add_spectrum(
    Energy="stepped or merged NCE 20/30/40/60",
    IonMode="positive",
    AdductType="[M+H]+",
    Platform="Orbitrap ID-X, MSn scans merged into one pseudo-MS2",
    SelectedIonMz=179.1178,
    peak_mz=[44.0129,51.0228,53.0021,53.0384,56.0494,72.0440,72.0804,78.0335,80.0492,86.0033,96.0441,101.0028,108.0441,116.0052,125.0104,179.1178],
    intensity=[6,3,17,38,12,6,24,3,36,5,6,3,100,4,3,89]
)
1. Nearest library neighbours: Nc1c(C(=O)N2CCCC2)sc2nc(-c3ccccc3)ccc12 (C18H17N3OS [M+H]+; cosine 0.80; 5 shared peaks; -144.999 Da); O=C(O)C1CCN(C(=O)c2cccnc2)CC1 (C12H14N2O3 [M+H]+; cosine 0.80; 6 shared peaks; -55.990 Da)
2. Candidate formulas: C10H14N2O (-0.5 ppm)
3. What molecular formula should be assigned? C10H14N2O
4. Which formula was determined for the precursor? C10H15N2O+
5. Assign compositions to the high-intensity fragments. 108.0441 C6H6NO+; 80.0492 C5H6N+; 72.0804 C4H10N+; 53.0384 C4H5+; 53.0021 C3HO+
6. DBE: 5
7. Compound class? Pyridinecarboxylic acids and derivatives
8. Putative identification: Nikethamide
9. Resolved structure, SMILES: CCN(CC)C(=O)c1cccnc1
